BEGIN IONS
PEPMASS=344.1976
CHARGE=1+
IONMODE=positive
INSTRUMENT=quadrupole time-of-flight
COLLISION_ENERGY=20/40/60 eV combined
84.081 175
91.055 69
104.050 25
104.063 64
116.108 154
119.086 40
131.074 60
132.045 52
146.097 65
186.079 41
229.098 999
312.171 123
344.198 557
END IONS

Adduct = [M+H]+
Formula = C19H25N3O3
Smiles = COC1CCN(C(=O)c2nn(-c3ccc(C(C)C)cc3)cc2O)CC1
